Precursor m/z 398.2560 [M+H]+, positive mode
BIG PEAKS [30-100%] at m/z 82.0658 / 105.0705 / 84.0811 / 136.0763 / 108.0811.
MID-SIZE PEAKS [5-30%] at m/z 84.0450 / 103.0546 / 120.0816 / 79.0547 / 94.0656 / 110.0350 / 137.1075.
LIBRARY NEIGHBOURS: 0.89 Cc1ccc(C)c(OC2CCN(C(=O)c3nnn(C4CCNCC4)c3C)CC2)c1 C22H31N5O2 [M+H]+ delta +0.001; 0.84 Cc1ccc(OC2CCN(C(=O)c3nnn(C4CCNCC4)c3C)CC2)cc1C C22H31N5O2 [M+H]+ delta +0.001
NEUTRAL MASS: 397.2478
FORMULA: C22H31N5O2
DIAGNOSTIC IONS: 84.0811 = tetrahydropyridinium (piperidine type)
SMILES: Cc1cccc(C)c1OC1CCN(C(=O)c2nnn(C3CCNCC3)c2C)CC1
INSTRUMENT: Bruker timsTOF Pro 2
COLLISION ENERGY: 60 eV
CCS: 216.9
